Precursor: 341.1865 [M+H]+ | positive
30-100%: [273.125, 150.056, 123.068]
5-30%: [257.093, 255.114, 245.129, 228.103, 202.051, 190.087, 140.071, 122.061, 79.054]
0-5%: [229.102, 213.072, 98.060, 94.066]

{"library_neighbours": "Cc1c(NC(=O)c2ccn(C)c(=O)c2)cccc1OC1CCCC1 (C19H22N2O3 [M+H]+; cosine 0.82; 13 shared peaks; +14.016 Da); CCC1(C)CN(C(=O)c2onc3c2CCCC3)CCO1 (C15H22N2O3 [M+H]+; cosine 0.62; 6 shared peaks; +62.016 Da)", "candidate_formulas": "C12H26ClFN6O2 (+0.7 ppm), C20H24N2O3 (+1.6 ppm), C19H29ClO3 (-3.8 ppm); 42 CHNOPSFCl formulas within 10 ppm", "formula": "C20H24N2O3", "precursor_ion": "C20H25N2O3+", "fragments": "273.125 C15H17N2O3+; 150.056 C8H8NO2+; 123.068 C7H9NO+", "groups": "amide, methoxy, benzene ring, pyridine", "smiles": "CCc1cc(C(=O)N(c2ccc(OC)cc2)C(C)C2CC2)cc(=O)[nH]1", "name": "N-(1-cyclopropylethyl)-6-ethyl-N-(4-methoxyphenyl)-2-oxo-1,2-dihydropyridine-4-carboxamide", "instrument": "Bruker timsTOF Pro 2", "collision_energy": "40 eV", "ccs": "186.9"}
